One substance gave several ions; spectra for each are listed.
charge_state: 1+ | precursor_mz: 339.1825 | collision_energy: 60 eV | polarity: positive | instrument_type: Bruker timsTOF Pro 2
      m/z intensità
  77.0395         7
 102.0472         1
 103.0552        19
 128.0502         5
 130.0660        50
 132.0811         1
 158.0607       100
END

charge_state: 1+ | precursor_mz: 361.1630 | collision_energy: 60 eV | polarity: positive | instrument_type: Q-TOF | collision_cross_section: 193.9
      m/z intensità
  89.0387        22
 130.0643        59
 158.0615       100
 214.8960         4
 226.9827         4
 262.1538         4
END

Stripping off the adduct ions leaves 338.1752 from 339.1825 as [M+H]+, 338.1738 from 361.1630 as [M+Na]+.
Formula: C19H22N4O2
Fragments: from the [M+H]+ precursor, 158.0607 C10H8NO+, 130.0660 C9H8N+, 128.0502 C9H6N+, 77.0395 C6H5+
Smiles: Cc1nc(C2(NC(=O)c3cn(C)c4ccccc34)CCCCC2)no1
